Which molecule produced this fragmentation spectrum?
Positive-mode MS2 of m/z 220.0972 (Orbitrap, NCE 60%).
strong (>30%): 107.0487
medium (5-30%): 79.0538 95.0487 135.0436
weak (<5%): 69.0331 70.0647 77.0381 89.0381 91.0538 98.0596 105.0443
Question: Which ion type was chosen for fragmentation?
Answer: [M+H]+
Question: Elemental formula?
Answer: C12H13NO3
Question: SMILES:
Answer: O=C(O)c1ccc(CN2CCCC2=O)cc1
Question: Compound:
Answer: 4-[(2-oxopyrrolidin-1-yl)methyl]benzoic Acid
